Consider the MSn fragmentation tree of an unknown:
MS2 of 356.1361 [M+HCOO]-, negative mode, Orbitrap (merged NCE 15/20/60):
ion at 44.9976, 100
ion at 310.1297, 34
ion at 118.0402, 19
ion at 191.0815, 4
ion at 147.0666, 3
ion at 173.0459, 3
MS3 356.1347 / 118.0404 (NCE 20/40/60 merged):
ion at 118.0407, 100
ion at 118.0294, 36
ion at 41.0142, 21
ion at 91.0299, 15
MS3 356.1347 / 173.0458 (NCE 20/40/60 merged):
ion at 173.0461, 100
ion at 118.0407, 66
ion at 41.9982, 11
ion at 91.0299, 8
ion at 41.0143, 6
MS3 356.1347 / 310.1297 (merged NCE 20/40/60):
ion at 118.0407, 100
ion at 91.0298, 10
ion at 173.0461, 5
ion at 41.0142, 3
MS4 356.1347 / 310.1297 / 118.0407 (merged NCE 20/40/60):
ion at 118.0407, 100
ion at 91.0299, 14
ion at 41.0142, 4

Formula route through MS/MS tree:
C17H18N5O4-, minus C11H14N2O4 gives C6H4N3-
C17H18N5O4-, minus C9H13NO3 gives C8H5N4O-
C17H18N5O4-, minus CH2O2 gives C16H16N5O2-, minus C10H12N2O2 gives C6H4N3-
- Chemical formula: C16H17N5O2
- Proposed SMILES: COc1ccc(CNC(=O)NCc2nnc3ccccn23)cc1
- Name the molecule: 1-(4-methoxybenzyl)-3-([1,2,4]triazolo[4,3-a]pyridin-3-ylmethyl)urea
